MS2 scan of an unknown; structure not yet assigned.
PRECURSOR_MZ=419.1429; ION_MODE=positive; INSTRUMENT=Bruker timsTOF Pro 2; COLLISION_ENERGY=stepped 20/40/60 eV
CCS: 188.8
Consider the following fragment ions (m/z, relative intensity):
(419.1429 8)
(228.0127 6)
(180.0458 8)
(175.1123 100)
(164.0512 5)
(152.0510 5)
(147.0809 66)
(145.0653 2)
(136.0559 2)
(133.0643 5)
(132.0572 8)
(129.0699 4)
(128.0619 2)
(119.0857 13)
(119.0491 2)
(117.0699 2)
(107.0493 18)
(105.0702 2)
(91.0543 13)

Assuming [M+H]+, what neutral mass results? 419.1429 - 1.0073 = 418.1356 Da.
Against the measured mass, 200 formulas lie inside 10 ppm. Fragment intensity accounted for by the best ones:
C14H18ClF3N10 -0.1 ppm, 100%
C22H16F2N6O +0.6 ppm, 100%
C24H20ClFN4 -1.0 ppm, 100%
C21H23FN2O4S -1.5 ppm, 100%
C16H18N8O6 +1.7 ppm, 100%
Tied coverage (C21H23FN2O4S / C16H18N8O6). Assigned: C21H23FN2O4S | -1.5 ppm | RDBE 11
Working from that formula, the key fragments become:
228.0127 C9H7FNO3S+, loss of C12H17NO
164.0512 C9H7FNO+, loss of C12H17NO3S
152.0510 C8H7FNO+, loss of C13H17NO3S
147.0809 C10H11O+, loss of C11H13FN2O3S
133.0643 C9H9O+, loss of C12H15FN2O3S
132.0572 C9H8O+, loss of C12H16FN2O3S
119.0857 C9H11+, loss of C12H13FN2O4S
107.0493 C7H7O+, loss of C14H17FN2O3S
91.0543 C7H7+, loss of C14H17FN2O4S; benzyl/tropylium
Explained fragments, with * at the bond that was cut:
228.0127 *S(=O)(=O)c1cc2c(cc1F)NC(=O)CC2
164.0512 *c1cc2c(cc1F)NC(=O)CC2
147.0809 *CC(*)c1ccc(OCC)cc1
133.0643 *C(*)c1ccc(OCC)cc1
The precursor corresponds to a C21H23FN2O4S species with structure CCOc1ccc(C2CCCN2S(=O)(=O)c2cc3c(cc2F)NC(=O)CC3)cc1.
